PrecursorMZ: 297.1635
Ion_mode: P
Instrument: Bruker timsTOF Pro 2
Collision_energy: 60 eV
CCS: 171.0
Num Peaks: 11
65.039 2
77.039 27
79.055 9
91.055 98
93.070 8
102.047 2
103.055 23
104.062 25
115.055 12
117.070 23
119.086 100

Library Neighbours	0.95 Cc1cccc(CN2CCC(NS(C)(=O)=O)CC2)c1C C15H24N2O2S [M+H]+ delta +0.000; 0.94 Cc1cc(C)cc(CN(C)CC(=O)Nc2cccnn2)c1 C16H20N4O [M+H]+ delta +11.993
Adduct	[M+H]+
Candidate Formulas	C15H24N2O2S (+1.3 ppm), C13H26FO4P (+3.2 ppm), C10H25ClN6S (+4.2 ppm), C12H22F2N2O4 (+4.9 ppm), C16H25O3P (+7.1 ppm); 23 CHNOPSFCl formulas within 10 ppm
Formula	C15H24N2O2S
Diagnostic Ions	91.055 = benzyl/tropylium; 77.039 = phenyl
Smiles	CCNS(=O)(=O)C1CCN(Cc2cccc(C)c2C)C1
